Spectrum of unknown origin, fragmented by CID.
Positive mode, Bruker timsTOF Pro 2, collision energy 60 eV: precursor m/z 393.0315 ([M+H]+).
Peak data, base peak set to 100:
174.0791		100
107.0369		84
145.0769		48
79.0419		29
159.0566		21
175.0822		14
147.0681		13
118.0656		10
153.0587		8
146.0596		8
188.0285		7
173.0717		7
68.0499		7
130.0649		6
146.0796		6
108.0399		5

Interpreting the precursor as [M+H]+ gives M = 393.0315 - 1.0073, i.e. 392.0242 Da.
Accurate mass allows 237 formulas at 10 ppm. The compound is C17H13ClN2O5S (+2.2 ppm, 12 rings plus double bonds).
Diagnostic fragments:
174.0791 C10H10N2O+, loss of C7H4ClO4S
173.0717 C10H9N2O+, loss of C7H5ClO4S
146.0596 C9H8NO+, loss of C8H6ClNO4S
145.0769 C9H9N2+, loss of C8H5ClO5S
118.0656 C8H8N+, loss of C9H6ClNO5S
Annotated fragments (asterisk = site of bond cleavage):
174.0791 *Nc1ccc2oc(C3CC3)nc2c1
173.0717 *Nc1ccc2oc(C3CC3)nc2c1
This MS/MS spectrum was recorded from O=C(O)c1ccc(S(=O)(=O)Nc2ccc3oc(C4CC4)nc3c2)cc1Cl, which has the formula C17H13ClN2O5S.
